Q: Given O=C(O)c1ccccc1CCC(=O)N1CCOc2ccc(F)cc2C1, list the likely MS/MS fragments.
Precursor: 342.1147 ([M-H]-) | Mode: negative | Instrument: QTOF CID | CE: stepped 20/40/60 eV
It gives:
large: 218.0822; 342.1147; 174.0927
medium: 131.0507; 111.0254; 166.0676; 103.0554; 124.0334
small: 147.0818
